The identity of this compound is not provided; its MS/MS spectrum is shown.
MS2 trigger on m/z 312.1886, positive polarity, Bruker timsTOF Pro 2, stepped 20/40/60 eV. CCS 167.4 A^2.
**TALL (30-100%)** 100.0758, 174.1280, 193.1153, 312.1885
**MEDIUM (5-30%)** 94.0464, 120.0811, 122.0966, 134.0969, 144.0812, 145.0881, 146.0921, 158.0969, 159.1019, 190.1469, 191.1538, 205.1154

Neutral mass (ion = [M+H]+): 312.1886 - 1.0073 = 311.1813 Da.
Within 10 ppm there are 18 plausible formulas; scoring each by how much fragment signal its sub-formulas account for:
C18H27ClFN -0.9 ppm, 56%
C16H23F2N3O +1.3 ppm, 92%
C11H21N9O2 -1.6 ppm, 61%
C9H26N7O3P -6.9 ppm, 57%
C11H21N9O2 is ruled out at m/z 174.1280, a fragment that C16H23F2N3O explains as C12H16N+.
Final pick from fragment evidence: C16H23F2N3O, at +1.3 ppm, RDBE 6.
My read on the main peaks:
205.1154 C9H15F2N2O+, loss of C7H9N
193.1153 C8H15F2N2O+, loss of C8H9N
190.1469 C12H18N2+, loss of C4H6F2NO
174.1280 C12H16N+, loss of C4H8F2N2O
145.0881 C10H11N+, loss of C6H13F2N2O
144.0812 C10H10N+, loss of C6H14F2N2O
134.0969 C9H12N+, loss of C7H12F2N2O
100.0758 C5H10NO+, loss of C11H14F2N2
94.0464 C3H6F2N+, loss of C13H18N2O
Putative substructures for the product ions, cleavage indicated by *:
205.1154 *CC(CC)N(C*)C(=O)C(N)CC(F)F
190.1469 *N1Cc2ccccc2N(C)CC1CC
174.1280 *Cc1ccccc1N(C)CC(*)CC
134.0969 *Cc1ccccc1N(C)C*
What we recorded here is 2-amino-1-(3-ethyl-1-methyl-2,3,4,5-tetrahydro-1H-1,4-benzodiazepin-4-yl)-4,4-difluorobutan-1-one, with formula C16H23F2N3O and SMILES CCC1CN(C)c2ccccc2CN1C(=O)C(N)CC(F)F.
